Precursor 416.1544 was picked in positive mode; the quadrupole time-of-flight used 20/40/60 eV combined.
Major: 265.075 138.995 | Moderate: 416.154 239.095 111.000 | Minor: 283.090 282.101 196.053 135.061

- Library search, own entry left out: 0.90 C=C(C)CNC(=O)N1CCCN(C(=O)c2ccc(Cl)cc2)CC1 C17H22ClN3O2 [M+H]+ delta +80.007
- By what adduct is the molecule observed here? [M+H]+
- Formulas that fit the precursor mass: C15H22F5N5OS (+1.4 ppm), C22H23ClFN3O2 (+2.0 ppm), C13H22N9O5P (-2.5 ppm), C23H26FNOS2 (+7.6 ppm), C12H27ClFN9S2 (-7.7 ppm); 147 CHNOPSFCl formulas within 10 ppm
- What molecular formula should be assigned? C22H23ClFN3O2
- Total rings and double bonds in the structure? 12
- Identify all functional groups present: amide, urea, benzene ring, aryl fluoride, aryl chloride
- Connectivity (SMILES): C1(NC(=O)N2CCCN(C(=O)c3ccc(Cl)cc3)CC2)CC1c1cccc(F)c1
